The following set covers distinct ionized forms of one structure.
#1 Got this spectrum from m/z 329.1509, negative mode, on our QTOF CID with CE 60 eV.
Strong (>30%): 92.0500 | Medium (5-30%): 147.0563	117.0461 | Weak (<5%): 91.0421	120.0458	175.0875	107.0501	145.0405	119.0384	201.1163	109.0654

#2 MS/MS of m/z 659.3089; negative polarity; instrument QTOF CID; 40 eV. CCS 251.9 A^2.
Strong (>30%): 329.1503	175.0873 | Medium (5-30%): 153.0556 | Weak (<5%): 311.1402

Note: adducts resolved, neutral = 330.1582 from 329.1509 as [M-H]-, 330.1581 from 659.3089 as [2M-H]-.
{"formula": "C18H22N2O4", "fragments": "from the [M-H]- precursor, 175.0875 C10H11N2O-, 147.0563 C8H7N2O-, 120.0458 C7H6NO-, 117.0461 C7H5N2-, 92.0500 C6H6N-", "smiles": "O=C(CC1(C(=O)O)CCCC1)Nc1ccc(C(=O)NC2CC2)cc1"}
